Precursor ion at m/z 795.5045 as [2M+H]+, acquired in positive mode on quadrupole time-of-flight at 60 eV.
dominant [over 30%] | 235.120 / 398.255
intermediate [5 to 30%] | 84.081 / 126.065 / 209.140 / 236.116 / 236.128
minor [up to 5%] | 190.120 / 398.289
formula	C22H31N5O2
groups	methoxy, urea, benzene ring, piperidine, pyrimidine
smiles	COc1ccnc(NC2CCN(C(=O)NCC(C)(C)Cc3ccccc3)CC2)n1
name	N-(2,2-dimethyl-3-phenylpropyl)-4-[(4-methoxypyrimidin-2-yl)amino]piperidine-1-carboxamide
